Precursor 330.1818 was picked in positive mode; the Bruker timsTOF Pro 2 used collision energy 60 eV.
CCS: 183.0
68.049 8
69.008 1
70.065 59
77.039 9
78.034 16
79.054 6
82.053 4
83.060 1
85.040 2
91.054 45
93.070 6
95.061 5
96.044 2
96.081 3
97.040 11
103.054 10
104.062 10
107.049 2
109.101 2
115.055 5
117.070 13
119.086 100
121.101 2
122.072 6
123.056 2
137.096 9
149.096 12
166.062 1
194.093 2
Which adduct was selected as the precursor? [M+H]+. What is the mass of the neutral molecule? 329.1739. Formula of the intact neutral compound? C18H23N3O3. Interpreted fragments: 119.086 C9H11+, 91.054 C7H7+, 70.065 C4H8N+. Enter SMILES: Cc1cc(C)c(C)c(OCCC(=O)N2CCCC2c2ncon2)c1.
